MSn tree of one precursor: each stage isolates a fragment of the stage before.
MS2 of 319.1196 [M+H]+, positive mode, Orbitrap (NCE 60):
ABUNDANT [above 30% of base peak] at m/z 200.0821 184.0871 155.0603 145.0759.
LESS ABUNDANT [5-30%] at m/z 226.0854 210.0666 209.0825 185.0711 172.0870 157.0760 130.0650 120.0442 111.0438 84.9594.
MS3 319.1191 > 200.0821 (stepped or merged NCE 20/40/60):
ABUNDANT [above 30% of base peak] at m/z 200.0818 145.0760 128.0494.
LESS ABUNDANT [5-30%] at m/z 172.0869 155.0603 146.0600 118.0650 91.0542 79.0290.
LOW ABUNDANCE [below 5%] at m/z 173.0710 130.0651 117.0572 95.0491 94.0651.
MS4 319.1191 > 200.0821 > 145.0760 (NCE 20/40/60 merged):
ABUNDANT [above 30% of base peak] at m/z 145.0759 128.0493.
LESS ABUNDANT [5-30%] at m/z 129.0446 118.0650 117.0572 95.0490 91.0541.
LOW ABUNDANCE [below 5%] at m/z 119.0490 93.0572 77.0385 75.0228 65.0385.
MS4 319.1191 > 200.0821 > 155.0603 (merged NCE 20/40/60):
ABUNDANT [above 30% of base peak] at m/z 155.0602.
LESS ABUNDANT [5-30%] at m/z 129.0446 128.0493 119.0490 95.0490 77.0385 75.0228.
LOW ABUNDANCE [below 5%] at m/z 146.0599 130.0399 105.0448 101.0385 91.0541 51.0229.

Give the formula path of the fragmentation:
C18H15N4O2+ -(C7H5NO)-> C11H10N3O+ -(C2HNO)-> C9H9N2+
C18H15N4O2+ -(C7H5NO)-> C11H10N3O+ -(CH3NO)-> C10H7N2+
Q: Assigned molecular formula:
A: C18H14N4O2
Q: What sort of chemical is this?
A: Organoheterocyclic compounds > Pyrroles > Substituted pyrroles
Q: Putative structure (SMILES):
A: Nc1cccc(-c2cc3c(Oc4cccc(O)c4)ncnc3[nH]2)c1
